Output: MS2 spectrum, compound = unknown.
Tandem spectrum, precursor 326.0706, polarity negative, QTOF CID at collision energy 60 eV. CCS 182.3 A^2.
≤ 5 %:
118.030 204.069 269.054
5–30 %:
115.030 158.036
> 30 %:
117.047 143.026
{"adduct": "[M-H]-", "formula": "C17H14ClN3O2", "groups": "amide, benzene ring, aryl chloride", "smiles": "Cc1nnc(-c2ccc(NC(=O)c3cccc(Cl)c3C)cc2)o1"}
